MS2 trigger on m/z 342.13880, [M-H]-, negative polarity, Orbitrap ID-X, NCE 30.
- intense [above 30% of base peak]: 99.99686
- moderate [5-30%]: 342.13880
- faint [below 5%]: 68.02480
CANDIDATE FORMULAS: C13H26FNO6S (-1.2 ppm), C14H19F2N5O3 (+1.4 ppm), C17H21N5OS (-1.8 ppm), C12H21F4N5S (+2.0 ppm), C13H24ClF2N3O3 (-3.9 ppm); 21 CHNOPSFCl formulas within 5 ppm
FORMULA: C17H21N5OS
SMILES: CCN1CCN(C(c2ccccc2)c2sc3ncnn3c2O)CC1
